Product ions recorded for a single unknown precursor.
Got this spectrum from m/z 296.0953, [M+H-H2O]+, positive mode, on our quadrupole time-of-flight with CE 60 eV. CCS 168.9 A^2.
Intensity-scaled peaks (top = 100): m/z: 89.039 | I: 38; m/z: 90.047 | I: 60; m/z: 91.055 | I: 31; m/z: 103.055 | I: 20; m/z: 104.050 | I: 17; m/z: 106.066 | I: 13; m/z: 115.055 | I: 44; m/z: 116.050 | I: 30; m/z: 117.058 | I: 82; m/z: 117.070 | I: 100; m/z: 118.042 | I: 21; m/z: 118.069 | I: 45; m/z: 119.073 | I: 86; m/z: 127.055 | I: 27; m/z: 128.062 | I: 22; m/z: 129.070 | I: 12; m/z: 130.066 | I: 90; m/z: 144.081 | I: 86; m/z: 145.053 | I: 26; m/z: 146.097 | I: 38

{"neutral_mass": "313.0984", "diagnostic_ions": "91.055 = benzyl/tropylium", "formula": "C14H19NO5S", "rdbe": "6", "smiles": "COCCS(=O)(=O)Nc1cc2c(cc1C(=O)O)CCCC2"}
